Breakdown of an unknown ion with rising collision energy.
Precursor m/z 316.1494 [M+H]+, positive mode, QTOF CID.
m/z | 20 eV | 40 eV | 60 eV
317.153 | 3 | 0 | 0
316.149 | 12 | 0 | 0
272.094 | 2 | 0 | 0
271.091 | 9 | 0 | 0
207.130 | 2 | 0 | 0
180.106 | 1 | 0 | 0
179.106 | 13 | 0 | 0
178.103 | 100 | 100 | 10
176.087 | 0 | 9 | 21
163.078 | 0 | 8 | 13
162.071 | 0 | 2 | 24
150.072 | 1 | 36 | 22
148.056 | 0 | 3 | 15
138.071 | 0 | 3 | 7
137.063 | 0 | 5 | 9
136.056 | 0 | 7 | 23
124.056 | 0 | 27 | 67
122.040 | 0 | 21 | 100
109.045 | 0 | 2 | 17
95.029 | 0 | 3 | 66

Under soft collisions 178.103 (C11H13FN+) leads; under hard collisions 122.040 (C7H5FN+) leads.
- Product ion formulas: 178.103 C11H13FN+, 176.087 C11H11FN+, 162.071 C10H9FN+, 150.072 C9H9FN+, 148.056 C9H7FN+, 136.056 C8H7FN+, 124.056 C7H7FN+, 122.040 C7H5FN+
- Formula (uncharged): C14H22FN3O2S
- SMILES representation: CN(C)S(=O)(=O)N(C)C1CCN(c2ccc(F)cc2)CC1
- Name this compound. {[1-(4-fluorophenyl)piperidin-4-yl](methyl)sulfamoyl}dimethylamine
